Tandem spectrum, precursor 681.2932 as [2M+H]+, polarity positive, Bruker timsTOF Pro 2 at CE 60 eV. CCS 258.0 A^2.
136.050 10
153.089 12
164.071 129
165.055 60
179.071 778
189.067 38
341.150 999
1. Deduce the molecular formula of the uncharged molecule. C19H20N2O4
2. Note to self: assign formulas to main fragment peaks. 341.150 C19H21N2O4+, 189.067 C10H9N2O2+, 179.071 C10H11O3+, 165.055 C9H9O3+, 164.071 C9H10NO2+
3. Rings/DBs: 11
4. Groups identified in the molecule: amide, lactam, methoxy, benzene ring
5. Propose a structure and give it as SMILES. Cc1c(C(=O)Nc2ccc3c(c2)CCNC3=O)ccc(OC)c1OC
